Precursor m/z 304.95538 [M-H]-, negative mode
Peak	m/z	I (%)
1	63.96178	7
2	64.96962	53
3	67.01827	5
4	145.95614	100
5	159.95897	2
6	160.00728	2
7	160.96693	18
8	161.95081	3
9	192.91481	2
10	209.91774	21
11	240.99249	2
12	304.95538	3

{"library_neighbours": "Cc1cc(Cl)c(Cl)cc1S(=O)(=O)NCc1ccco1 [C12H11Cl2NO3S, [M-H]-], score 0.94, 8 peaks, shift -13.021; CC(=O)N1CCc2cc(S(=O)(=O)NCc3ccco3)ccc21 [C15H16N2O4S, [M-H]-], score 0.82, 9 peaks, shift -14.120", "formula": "C10H8Cl2N2O3S", "precursor_ion": "C10H7Cl2N2O3S-", "fragments": "209.91774 C5H2Cl2NO2S-; 145.95614 C5H2Cl2N-; 67.01827 C4H3O-; 64.96962 HO2S-; 63.96178 O2S-", "smiles": "O=S(=O)(NCc1ccco1)c1cnc(Cl)c(Cl)c1", "instrument": "Orbitrap ID-X", "collision_energy": "NCE 45"}
